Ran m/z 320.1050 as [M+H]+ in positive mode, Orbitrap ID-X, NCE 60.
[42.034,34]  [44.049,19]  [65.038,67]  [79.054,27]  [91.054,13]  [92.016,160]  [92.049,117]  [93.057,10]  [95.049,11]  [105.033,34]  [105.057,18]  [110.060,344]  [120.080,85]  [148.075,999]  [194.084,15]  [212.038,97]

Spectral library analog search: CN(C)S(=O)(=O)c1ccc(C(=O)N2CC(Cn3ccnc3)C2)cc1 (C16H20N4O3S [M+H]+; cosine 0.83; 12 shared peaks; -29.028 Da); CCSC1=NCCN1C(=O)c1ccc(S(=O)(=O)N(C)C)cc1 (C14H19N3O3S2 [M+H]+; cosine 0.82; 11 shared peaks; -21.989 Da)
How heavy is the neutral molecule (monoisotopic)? 319.0991
Possible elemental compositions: C8H20ClFN5O3P (+0.3 ppm), C10H24Cl2N3O2P (-1.9 ppm), C13H19FNO5P (-2.4 ppm), C15H14FN3O4 (+2.8 ppm), C15H17N3O3S (-4.2 ppm); 29 CHNOPSFCl formulas within 5 ppm
Suggest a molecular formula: C15H17N3O3S
Annotate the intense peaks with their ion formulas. 212.038 C9H10NO3S+, 105.033 C7H5O+, 92.049 C6H6N+, 92.016 C2H6NOS+, 42.034 C2H4N+
Translate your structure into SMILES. c1cc(C(=O)NCc2ccccn2)ccc1S(=O)(=O)N(C)C
